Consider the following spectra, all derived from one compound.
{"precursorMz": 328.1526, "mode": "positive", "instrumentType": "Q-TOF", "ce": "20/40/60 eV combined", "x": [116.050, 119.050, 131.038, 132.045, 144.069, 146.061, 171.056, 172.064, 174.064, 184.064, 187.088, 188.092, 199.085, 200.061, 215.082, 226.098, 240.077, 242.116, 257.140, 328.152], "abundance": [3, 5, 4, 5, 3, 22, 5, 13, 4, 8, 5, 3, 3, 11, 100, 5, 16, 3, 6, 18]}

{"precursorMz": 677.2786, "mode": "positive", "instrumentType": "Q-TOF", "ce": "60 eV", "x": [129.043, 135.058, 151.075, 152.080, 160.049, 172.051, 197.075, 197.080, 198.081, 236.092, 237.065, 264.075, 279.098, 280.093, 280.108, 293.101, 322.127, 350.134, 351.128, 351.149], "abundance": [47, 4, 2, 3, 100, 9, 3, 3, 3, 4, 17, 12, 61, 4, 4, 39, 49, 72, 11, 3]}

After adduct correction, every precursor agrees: 327.1453 from 328.1526 as [M+H]+, 327.1447 from 677.2786 as [2M+Na]+.
1. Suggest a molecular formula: C15H17N7O2
2. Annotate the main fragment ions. from the [2M+Na]+ precursor, 350.134 C15H17N7NaO2+, 279.098 C14H11N6O+, 160.049 C6H7N3NaO+
3. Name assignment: 1-(4-methoxyphenyl)-5-methyl-N-[(2-methyl-2H-1,2,3,4-tetrazol-5-yl)methyl]-1H-pyrazole-3-carboxamide
4. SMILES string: n1nn(C)nc1CNC(=O)c1cc(C)n(-c2ccc(OC)cc2)n1
